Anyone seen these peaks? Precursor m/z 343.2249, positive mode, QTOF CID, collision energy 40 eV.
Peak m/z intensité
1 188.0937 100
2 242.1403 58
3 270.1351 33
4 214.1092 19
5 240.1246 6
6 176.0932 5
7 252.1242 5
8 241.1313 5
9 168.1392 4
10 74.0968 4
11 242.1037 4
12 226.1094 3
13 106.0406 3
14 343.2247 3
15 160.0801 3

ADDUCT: [M+H]+
FORMULA: C18H26N6O
SMILES: CCN(CC)C(=O)C1CCN(c2ccc(-n3ccc(C)n3)nn2)CC1
